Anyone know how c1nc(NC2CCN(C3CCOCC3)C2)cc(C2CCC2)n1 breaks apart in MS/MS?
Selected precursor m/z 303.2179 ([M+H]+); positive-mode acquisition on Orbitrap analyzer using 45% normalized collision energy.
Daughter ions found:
         MZ  norm. int.         ion
===================================
    303.218         767  C17H27N4O+
    275.187        1000  C15H23N4O+
    202.134         136   C12H16N3+
    174.103         215   C10H12N3+
    154.122         175    C9H16NO+
    110.096         254     C7H12N+
     84.081         123     C5H10N+
     70.065         285      C4H8N+
